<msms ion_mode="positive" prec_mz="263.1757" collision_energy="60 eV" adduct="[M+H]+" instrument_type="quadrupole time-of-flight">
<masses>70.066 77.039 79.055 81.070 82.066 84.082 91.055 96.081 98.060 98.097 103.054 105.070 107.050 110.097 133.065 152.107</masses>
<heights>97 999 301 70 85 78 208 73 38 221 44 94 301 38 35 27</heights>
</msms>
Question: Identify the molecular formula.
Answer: C15H22N2O2
Question: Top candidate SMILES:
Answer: NCCC(=O)N1CCCC(COc2ccccc2)C1
Question: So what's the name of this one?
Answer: 3-amino-1-[3-(phenoxymethyl)piperidin-1-yl]propan-1-one
